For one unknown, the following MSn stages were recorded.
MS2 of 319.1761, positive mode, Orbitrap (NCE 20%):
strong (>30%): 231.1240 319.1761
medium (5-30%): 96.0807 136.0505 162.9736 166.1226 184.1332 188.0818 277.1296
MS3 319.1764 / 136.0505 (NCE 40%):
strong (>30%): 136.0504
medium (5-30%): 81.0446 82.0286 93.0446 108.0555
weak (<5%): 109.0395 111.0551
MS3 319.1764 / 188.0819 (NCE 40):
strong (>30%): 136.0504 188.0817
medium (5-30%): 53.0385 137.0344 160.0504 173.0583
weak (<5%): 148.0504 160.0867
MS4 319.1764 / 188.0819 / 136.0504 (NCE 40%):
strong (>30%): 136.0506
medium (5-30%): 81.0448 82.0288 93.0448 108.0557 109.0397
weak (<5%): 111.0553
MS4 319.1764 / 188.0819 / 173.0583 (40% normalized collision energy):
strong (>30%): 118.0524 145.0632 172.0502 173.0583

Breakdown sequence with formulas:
C16H23N4O3+, minus C10H17NO2 gives C6H6N3O+
C16H23N4O3+, minus C6H13NO2 gives C10H10N3O+, minus C4H4 gives C6H6N3O+
C16H23N4O3+, minus C6H13NO2 gives C10H10N3O+, minus CH3 gives C9H7N3O+
Question: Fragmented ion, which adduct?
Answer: [M+H]+
Question: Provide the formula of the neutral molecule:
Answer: C16H22N4O3
Question: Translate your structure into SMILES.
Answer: CCCOCC(=O)N1CCC(n2c(=O)[nH]c3cccnc32)CC1
